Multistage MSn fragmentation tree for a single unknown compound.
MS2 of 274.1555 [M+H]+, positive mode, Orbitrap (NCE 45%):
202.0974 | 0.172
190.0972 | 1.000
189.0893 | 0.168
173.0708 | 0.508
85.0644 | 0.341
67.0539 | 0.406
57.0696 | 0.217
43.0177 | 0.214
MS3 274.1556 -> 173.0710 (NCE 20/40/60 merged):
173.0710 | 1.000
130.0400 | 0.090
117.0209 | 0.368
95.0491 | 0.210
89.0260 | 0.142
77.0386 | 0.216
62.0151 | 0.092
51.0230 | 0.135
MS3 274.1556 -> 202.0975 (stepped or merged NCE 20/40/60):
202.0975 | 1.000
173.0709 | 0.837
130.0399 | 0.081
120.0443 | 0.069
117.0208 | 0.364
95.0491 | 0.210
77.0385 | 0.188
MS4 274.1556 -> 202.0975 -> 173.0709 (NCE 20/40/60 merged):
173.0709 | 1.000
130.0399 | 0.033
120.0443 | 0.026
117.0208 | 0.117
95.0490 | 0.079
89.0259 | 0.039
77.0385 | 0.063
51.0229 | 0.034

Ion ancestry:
C15H20N3O2+ -(C5H11NO)-> C10H9N2O+
C15H20N3O2+ -(C4H8O)-> C11H12N3O+ -(CH3N)-> C10H9N2O+
formula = C15H19N3O2
smiles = COc1ccc2nc(NCC3CCCO3)c(C)nc2c1
